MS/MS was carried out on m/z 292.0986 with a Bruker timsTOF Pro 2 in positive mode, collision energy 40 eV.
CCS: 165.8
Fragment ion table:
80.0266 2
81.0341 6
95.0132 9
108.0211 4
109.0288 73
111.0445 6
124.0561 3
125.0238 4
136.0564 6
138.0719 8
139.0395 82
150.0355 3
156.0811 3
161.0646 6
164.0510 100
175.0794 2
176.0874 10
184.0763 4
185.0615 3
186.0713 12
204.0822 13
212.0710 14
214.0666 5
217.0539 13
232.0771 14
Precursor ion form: [M+H]+. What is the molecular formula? C15H14FNO4. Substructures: ester, amide, methoxy, benzene ring, furan, aryl fluoride. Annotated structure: COC(=O)Cc1occc1C(=O)Nc1ccc(C)c(F)c1.
